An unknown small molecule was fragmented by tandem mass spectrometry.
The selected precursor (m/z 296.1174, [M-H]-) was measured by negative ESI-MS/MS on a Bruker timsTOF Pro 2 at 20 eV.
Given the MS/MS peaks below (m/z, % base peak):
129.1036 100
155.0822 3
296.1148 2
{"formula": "C14H20ClN3O2", "smiles": "C(C)(C)C(=O)NCCNC(=O)NCc1ccc(Cl)cc1"}
